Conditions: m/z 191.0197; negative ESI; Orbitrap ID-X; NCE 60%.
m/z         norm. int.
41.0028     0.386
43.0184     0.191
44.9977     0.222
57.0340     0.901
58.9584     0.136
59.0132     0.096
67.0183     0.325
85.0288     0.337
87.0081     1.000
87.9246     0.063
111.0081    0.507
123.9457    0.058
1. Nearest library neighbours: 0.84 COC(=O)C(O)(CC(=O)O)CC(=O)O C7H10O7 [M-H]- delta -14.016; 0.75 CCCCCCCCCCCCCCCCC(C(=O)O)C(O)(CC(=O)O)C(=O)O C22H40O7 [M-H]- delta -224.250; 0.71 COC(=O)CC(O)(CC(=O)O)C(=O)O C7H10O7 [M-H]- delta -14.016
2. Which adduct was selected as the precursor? [M-H]-
3. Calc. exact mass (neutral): 192.0270
4. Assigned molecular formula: C6H8O7
5. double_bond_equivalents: 3
6. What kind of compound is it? Tricarboxylic acids and derivatives
7. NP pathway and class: Fatty acids > Fatty Acids and Conjugates > Hydroxy fatty acids
8. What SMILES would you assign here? O=C(O)CC(O)(CC(=O)O)C(=O)O
9. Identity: citric acid
10. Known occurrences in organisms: Caenorhabditis elegans, Aronia melanocarpa and others
